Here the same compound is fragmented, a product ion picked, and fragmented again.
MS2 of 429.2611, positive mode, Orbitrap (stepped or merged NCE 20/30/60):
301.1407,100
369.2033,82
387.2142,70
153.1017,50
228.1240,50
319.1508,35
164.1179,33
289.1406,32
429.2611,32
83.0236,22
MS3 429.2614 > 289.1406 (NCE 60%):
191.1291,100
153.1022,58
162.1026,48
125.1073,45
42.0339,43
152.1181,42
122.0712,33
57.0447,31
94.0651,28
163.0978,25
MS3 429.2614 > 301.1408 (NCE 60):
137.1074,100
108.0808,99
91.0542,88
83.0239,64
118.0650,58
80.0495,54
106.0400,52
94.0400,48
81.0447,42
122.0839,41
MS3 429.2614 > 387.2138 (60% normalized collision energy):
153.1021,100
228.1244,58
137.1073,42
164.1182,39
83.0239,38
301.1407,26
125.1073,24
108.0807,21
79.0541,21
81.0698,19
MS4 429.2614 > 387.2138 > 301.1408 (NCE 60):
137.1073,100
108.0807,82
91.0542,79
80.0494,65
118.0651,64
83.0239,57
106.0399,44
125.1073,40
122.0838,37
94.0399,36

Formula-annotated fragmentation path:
C22H33N6O3+ -(C9H16O)-> C13H17N6O2+
C22H33N6O3+ -(C8H16O)-> C14H17N6O2+
C22H33N6O3+ -(C3H6)-> C19H27N6O3+ -(C5H10O)-> C14H17N6O2+
Q: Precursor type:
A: [M+H]+
Q: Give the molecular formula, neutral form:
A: C22H32N6O3
Q: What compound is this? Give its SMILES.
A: CCc1cc(CC)n(-c2nc3c(c(=O)n(CC(=O)C(C)(C)C)c(=O)n3C)n2C(C)C)n1
Q: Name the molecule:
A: 8-(3,5-Diethylpyrazolyl)-1-(3,3-dimethyl-2-oxobutyl)-3-methyl-7-(methylethyl)-1,3,7-trihydropurine-2,6-dione
